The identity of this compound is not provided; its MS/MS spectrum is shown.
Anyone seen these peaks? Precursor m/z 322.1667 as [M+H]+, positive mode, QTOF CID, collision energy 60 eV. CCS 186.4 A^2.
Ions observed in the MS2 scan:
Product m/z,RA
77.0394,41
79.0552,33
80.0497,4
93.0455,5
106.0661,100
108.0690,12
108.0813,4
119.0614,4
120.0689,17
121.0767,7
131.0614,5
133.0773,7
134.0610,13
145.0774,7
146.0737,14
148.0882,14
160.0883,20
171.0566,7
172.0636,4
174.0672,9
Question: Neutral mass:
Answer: 321.1590
Question: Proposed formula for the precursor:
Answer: C18H20N5O+
Question: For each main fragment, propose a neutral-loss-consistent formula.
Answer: 160.0883 C9H10N3+, 134.0610 C8H8NO+, 120.0689 C7H8N2+, 106.0661 C7H8N+, 77.0394 C6H5+
Question: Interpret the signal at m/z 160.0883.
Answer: C9H10N3+
Question: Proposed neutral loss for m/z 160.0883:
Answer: C9H10N2O
Question: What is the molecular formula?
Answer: C18H19N5O
Question: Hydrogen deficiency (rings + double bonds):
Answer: 12
Question: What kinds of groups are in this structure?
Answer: amide; pyridine; pyrazole
Question: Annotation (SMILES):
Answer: Cc1ccc(C(=O)Nc2ccc(-n3nc(C)cc3C)nc2)c(C)n1
Question: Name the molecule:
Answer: N-[6-(3,5-dimethyl-1H-pyrazol-1-yl)pyridin-3-yl]-2,6-dimethylpyridine-3-carboxamide
